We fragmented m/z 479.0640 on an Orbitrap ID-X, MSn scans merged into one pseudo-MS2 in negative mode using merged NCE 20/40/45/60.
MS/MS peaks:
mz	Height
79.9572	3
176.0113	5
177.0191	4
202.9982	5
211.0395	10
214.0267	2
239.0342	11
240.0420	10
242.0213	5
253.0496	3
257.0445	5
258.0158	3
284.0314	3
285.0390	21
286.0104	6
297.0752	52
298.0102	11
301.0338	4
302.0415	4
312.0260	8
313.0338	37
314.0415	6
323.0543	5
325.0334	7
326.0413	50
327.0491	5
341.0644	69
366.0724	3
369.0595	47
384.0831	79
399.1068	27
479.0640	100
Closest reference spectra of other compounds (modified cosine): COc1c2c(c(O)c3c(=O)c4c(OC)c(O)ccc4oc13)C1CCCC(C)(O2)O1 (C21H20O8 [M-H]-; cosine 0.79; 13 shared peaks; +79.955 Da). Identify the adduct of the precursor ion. [M-H]-. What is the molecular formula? C21H20O11S. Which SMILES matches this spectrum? O=S(=O)(O)Oc1ccc2oc3c(OC)c4c(c(O)c3c(=O)c2c1OC)C1CCCC(C)(O4)O1.
